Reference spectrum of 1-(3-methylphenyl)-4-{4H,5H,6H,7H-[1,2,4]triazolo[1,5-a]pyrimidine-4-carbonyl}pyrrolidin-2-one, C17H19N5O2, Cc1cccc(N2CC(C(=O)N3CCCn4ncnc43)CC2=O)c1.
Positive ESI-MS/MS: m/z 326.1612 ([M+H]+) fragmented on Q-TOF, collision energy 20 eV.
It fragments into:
120.0813 [9] C8H10N+
125.0826 [52] C5H9N4+
179.0931 [45] C8H11N4O+
191.0930 [7] C9H11N4O+
202.0867 [30] C12H12NO2+
207.0882 [59] C9H11N4O2+
219.0878 [5] C10H11N4O2+
326.1619 [100] C17H20N5O2+
